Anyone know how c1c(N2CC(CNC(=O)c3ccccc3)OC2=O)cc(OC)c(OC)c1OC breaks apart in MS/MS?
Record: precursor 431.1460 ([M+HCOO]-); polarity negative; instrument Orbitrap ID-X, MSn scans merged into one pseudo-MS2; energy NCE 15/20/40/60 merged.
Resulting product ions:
44.998:15[CHO2-] 81.022:8[C4H3NO-] 109.017:6[C5H3NO2-] 120.045:2[C7H6NO-] 137.012:4 150.020:6 152.035:45 163.027:6[C8H5NO3-] 165.043:5[C8H7NO3-] 167.059:89[C8H9NO3-] 178.050:5[C9H8NO3-] 180.066:15[C9H10NO3-] 181.075:3[C9H11NO3-] 182.082:28[C9H12NO3-] 311.103:6[C17H15N2O4-] 326.127:18[C18H18N2O4-] 341.150:100[C19H21N2O4-] 385.140:2[C20H21N2O6-]
